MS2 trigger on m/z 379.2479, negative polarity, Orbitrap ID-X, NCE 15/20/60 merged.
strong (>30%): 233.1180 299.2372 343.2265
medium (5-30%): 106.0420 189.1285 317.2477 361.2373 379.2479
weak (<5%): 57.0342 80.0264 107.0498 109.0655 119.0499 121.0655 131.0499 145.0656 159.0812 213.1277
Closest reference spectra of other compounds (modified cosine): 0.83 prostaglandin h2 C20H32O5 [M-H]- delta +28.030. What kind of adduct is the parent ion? [M-H]-. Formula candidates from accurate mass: C17H37ClN4O3 (-0.6 ppm), C23H37FOS (+0.7 ppm), C16H29FN10 (-2.3 ppm), C22H36O5 (-2.9 ppm), C26H36S (+3.7 ppm); 13 CHNOPSFCl formulas within 5 ppm. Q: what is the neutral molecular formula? C22H36O5. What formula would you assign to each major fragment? 343.2265 C22H31O3-, 299.2372 C21H31O-, 233.1180 C14H17O3-. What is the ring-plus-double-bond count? 5. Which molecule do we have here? Limaprost. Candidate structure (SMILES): CCCCC(C)CC(O)C=CC1C(O)CC(=O)C1CCCCC=CC(=O)O.
